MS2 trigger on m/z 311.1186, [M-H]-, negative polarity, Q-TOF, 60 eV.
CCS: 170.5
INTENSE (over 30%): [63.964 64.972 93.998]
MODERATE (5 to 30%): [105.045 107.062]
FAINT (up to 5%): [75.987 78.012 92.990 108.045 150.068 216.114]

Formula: C13H20N4O3S
Smiles: CNS(=O)(=O)C1CCCN(C(=O)c2n[nH]c3c2CCC3)C1
